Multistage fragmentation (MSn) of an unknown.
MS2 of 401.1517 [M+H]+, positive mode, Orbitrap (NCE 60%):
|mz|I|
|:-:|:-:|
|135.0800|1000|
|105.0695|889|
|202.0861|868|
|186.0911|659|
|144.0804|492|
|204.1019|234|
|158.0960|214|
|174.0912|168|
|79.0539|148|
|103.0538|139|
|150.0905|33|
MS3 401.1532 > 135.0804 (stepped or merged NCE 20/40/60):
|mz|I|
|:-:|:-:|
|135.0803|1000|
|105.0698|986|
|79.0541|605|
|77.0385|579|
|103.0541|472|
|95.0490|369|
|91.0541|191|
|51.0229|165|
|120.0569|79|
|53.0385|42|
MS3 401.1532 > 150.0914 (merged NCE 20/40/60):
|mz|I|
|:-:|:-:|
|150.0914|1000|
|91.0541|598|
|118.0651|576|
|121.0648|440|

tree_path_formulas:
C21H25N2O4S+ -(C12H14N2O3S)-> C9H11O+
C21H25N2O4S+ -(C12H13NO3S)-> C9H12NO+
formula: C21H24N2O4S
smiles: COc1ccccc1CCNS(=O)(=O)c1cc2c3c(c1)CCC(=O)N3CCC2
